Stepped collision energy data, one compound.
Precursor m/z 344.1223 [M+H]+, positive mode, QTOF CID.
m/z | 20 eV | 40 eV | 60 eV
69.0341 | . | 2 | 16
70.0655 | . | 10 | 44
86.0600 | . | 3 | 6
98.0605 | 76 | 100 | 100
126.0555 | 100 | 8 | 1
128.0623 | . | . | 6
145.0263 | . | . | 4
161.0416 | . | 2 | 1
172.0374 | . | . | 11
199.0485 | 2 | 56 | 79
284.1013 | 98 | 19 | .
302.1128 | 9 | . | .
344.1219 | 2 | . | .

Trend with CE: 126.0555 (C6H8NO2+) dominant early, 98.0605 (C5H8NO+) dominant late.
Fragments: 284.1013 C13H13F3N3O+; 199.0485 C9H6F3N2+; 172.0374 C8H5F3N+; 126.0555 C6H8NO2+; 98.0605 C5H8NO+; 70.0655 C4H8N+; 69.0341 C4H5O+
Formula: C15H16F3N3O3
Name: N-[2-acetamido-5-(trifluoromethyl)phenyl]-2-(2-oxopyrrolidin-1-yl)acetamide
Smiles: c1(C(F)(F)F)ccc(NC(C)=O)c(NC(=O)CN2CCCC2=O)c1
